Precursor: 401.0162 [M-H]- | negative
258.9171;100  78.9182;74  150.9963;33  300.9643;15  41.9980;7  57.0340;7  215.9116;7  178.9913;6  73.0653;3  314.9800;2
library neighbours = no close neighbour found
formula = C15H19BrN2O4S
precursor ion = C15H18BrN2O4S-
fragments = 300.9643 C10H10BrN2O2S-, 258.9171 C7H4BrN2O2S-, 178.9913 C7H3N2O2S-, 150.9963 C6H3N2OS-, 78.9182 Br-, 57.0340 C3H5O-, 41.9980 CNO-
diagnostic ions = 78.9182 = bromide; 41.9980 = cyanate
smiles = Cc1c(Br)sc2[nH]c(=O)n(C(C)(C)C(=O)OC(C)(C)C)c(=O)c12
instrument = Orbitrap ID-X
collision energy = 60% (normalized)
